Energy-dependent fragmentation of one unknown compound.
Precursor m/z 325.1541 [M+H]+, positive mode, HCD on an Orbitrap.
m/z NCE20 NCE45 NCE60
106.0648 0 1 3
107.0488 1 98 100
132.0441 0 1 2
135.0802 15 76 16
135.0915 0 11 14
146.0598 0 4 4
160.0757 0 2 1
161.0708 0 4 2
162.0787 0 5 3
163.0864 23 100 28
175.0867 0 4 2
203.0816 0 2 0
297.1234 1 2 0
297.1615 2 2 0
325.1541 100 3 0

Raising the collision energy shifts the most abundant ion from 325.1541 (C19H21N2O3+) to 107.0488 (C7H7O+).
Can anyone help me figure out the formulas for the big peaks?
163.0864 C9H11N2O+, 135.0915 C8H11N2+, 135.0802 C9H11O+, 107.0488 C7H7O+
Composition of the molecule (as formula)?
C19H20N2O3
Annotation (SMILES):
c1(OCC)ccc(CC(=O)Nc2ccc3c(c2)CC(=O)N3C)cc1
